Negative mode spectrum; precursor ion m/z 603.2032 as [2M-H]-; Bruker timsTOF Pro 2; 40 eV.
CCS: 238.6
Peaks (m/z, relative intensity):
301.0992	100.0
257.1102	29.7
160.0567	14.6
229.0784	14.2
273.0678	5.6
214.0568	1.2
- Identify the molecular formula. C16H15FN2O3
- Can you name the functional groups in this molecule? carboxylic acid; amide; benzene ring; pyridine; aryl fluoride
- What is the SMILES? Cc1nc2cc(F)ccc2cc1C(=O)NC1(C(=O)O)CCC1
- Chemical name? 1-(7-fluoro-2-methylquinoline-3-amido)cyclobutane-1-carboxylic acid
